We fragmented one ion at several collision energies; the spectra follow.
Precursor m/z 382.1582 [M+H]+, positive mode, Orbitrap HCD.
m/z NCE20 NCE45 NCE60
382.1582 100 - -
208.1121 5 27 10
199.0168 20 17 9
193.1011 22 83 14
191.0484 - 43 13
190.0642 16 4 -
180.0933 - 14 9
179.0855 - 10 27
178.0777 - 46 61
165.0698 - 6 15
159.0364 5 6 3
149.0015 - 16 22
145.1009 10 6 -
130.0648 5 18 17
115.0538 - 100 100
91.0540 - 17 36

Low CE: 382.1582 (C21H24N3O2S+) most intense. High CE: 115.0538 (C9H7+) most intense.
Question: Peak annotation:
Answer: 208.1121 C15H14N+, 193.1011 C15H13+, 190.0642 C6H12N3O2S+, 180.0933 C14H12+, 179.0855 C14H11+, 178.0777 C14H10+, 165.0698 C13H9+, 130.0648 C9H8N+
Question: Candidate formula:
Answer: C21H23N3O2S
Question: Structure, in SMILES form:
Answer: CC(C)n1cnc(S(=O)(=O)N2Cc3ccccc3C(c3ccccc3)C2)c1
Question: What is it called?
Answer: 4-phenyl-2-{[1-(propan-2-yl)-1H-imidazol-4-yl]sulfonyl}-1,2,3,4-tetrahydroisoquinoline
